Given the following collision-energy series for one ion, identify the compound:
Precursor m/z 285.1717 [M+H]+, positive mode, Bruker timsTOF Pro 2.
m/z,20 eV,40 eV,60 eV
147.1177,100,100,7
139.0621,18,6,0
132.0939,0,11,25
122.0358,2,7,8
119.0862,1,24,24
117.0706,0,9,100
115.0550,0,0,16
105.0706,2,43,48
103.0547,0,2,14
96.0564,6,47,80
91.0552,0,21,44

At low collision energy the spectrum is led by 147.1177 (C11H15+); at high energy, 117.0706 (C9H9+) takes over.
What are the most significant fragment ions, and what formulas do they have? 147.1177 C11H15+; 139.0621 C5H7N4O+; 132.0939 C10H12+; 119.0862 C9H11+; 117.0706 C9H9+; 105.0706 C8H9+; 103.0547 C8H7+; 96.0564 C4H6N3+. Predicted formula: C16H20N4O. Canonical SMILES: CC(C)c1ccc(C(C)NC(=O)Nc2cccnn2)cc1.
